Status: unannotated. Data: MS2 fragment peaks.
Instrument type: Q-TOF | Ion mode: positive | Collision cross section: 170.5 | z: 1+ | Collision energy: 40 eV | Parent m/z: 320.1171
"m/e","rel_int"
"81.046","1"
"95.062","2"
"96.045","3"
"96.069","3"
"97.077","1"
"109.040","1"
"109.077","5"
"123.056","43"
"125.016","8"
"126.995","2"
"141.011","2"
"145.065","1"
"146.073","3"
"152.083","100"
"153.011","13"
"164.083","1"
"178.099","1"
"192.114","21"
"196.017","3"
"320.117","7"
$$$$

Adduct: [M+H]+
Precursor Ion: C16H19ClN3O2+
Formula: C16H18ClN3O2
Rdbe: 9
Groups: amide; benzene ring; pyrrolidine; pyrazole; aryl chloride
Smiles: Clc1cccc(OC2CCN(C(=O)c3cc(C)nn3C)C2)c1
